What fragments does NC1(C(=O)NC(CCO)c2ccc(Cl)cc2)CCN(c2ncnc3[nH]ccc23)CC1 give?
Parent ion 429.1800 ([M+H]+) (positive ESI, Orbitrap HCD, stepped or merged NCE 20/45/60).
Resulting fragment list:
mass_to_charge = np.array([82.0650,98.0600,103.0541,125.0152,135.0665,139.0309,147.0666,151.0310,199.0982,215.0933,266.0947,429.1806])
intensity = np.array([11,100,5,54,68,35,14,5,5,29,8,38])
